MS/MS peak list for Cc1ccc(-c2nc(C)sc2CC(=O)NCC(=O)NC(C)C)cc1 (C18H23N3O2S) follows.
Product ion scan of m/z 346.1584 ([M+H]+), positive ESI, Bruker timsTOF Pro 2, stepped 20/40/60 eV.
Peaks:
161.0430 / 1000, 346.1593 / 868 [C18H24N3O2S+], 230.0643 / 627 [C13H12NOS+], 259.0908 / 493 [C14H15N2OS+], 202.0695 / 410 [C12H12NS+], 287.0856 / 250 [C15H15N2O2S+], 128.0630 / 219, 145.0656 / 68, 189.0380 / 67, 117.0706 / 54, 117.1031 / 49 [C5H13N2O+], 144.0818 / 39, 115.0551 / 35, 147.0270 / 26, 215.0408 / 20 [C12H9NOS+]
CCS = 194.6
